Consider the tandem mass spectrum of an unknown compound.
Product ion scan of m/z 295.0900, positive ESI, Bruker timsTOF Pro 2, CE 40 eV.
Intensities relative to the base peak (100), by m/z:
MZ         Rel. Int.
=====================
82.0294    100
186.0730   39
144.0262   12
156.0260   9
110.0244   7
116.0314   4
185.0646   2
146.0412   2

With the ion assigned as [M+H]+, the free molecule has mass 295.0900 - 1.0073 = 294.0827.
formula_candidates=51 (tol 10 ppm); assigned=C14H12F2N2O3; error=+3.8 ppm; rdbe=9
Sub-formulas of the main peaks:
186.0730 C9H10F2NO+, loss of C5H3NO2
156.0260 C7H4F2NO+, loss of C7H9NO2
144.0262 C6H4F2NO+, loss of C8H9NO2
116.0314 C5H4F2N+, loss of C9H9NO3
Portions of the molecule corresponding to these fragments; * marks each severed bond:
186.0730 *N1CC(C)Oc2cc(F)c(F)cc21
All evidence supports C14H12F2N2O3 with the connectivity CC1CN(C(=O)Cc2ccon2)c2cc(F)c(F)cc2O1.
